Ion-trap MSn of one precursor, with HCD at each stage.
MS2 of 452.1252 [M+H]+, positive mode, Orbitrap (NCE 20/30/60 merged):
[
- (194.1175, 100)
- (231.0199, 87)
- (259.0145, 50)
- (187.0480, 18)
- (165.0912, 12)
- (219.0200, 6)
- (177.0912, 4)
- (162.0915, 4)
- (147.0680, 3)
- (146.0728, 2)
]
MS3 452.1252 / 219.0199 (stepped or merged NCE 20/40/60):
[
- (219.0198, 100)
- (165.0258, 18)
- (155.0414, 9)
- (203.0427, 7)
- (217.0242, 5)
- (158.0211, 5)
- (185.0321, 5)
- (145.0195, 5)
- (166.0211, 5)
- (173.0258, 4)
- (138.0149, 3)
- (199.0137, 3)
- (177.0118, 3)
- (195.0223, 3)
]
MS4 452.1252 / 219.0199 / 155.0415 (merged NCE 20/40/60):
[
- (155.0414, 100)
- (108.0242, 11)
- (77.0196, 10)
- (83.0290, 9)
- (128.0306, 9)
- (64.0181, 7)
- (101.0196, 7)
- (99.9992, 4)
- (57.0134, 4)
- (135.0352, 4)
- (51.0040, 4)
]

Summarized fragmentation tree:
C21H21F3N3O3S+, minus C13H15NO3 gives C8H6F3N2S+
{"formula": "C21H20F3N3O3S", "smiles": "COc1cc2c(cc1OC)CN(C(=O)CSc1nc(C)cc(C(F)(F)F)c1C#N)CC2"}
